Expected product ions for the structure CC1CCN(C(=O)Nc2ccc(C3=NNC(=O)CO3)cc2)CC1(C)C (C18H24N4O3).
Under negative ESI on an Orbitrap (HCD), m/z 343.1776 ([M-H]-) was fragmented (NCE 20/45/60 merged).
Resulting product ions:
big peaks: [343.1774]
mid-size peaks: [41.9981; 92.0501; 146.0242; 216.0408; 273.1602]
small peaks: [120.0450; 244.1575]
